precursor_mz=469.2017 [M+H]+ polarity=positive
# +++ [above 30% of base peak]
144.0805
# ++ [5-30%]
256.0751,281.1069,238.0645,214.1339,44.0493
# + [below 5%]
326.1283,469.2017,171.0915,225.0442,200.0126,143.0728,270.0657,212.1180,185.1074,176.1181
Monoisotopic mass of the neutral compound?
468.1944
Candidate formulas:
C23H28N6O3S (+0.1 ppm), C16H22F6N10 (+2.4 ppm), C28H33FOS2 (-2.7 ppm), C21H35Cl2FN2O4 (-2.9 ppm), C24H37O3PS2 (+4.8 ppm); 126 CHNOPSFCl formulas within 5 ppm
Give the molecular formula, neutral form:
C23H28N6O3S
Write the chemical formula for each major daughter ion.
281.1069 C12H17N4O2S+; 238.0645 C10H12N3O2S+; 214.1339 C13H16N3+; 144.0805 C10H10N+; 44.0493 C2H6N+
What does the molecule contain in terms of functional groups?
amide; sulfonamide; benzene ring; indole
Structure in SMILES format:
S(=O)(=O)(c1ccc2c(c1)nnn2C(C)CC)N(C)CC(=O)NCCc1c[nH]c2ccccc12
Which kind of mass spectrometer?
Orbitrap ID-X
Collision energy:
NCE 30%
